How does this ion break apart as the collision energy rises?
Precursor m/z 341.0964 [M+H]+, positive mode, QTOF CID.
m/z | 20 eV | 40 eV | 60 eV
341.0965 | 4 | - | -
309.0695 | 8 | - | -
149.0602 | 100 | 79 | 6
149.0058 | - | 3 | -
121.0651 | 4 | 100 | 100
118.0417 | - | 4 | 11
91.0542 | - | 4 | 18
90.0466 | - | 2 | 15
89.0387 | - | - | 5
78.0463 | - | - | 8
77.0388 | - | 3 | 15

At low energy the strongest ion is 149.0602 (C9H9O2+), but at high energy 121.0651 (C8H9O+) outgrows it.
{"fragments": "149.0602 C9H9O2+, 121.0651 C8H9O+, 118.0417 C8H6O+, 91.0542 C7H7+, 90.0466 C7H6+, 77.0388 C6H5+", "formula": "C18H16N2O3S", "smiles": "COC(=O)c1ccc(CSc2nnc(Cc3ccccc3)o2)cc1"}
